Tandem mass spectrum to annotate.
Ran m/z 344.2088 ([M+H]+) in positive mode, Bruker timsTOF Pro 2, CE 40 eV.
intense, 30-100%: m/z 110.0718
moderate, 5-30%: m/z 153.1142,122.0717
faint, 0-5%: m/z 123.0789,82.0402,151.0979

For [M+H]+ the neutral molecule weighs 344.2088 - 1.0073 = 343.2015.
Of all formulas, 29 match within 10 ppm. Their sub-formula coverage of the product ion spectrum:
C18H25N5O2 +2.0 ppm, 100%
C13H26ClN9 +4.5 ppm, 100%
C17H29NO6 +5.9 ppm, 100%
C13H23F2N9 -8.5 ppm, 100%
Coverage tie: C18H25N5O2 and C13H26ClN9. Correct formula C18H25N5O2, mass error +2.0 ppm, RDBE 9.
Key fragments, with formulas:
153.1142 C7H13N4+, loss of C11H13NO2
123.0789 C8H11O+, loss of C10H15N5O
122.0717 C6H8N3+, loss of C12H18N2O2
110.0718 C5H8N3+, loss of C13H18N2O2
These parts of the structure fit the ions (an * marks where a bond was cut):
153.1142 *N(C)Cc1nnc2n1CCC2
123.0789 *Oc1c(C)cccc1C
122.0717 *Cc1nnc2n1CCC2
110.0718 *c1nnc2n1CCC2
What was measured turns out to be Cc1cccc(C)c1OCCNC(=O)N(C)Cc1nnc2n1CCC2, i.e. C18H25N5O2.
